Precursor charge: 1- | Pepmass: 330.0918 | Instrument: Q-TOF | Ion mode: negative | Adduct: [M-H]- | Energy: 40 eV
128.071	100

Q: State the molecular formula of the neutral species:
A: C16H17N3O3S
Q: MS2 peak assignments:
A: 128.071 C6H10NO2-
Q: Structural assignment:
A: CC1(C(=O)O)CCN(C(=O)Cc2csc(-c3cccnc3)n2)C1
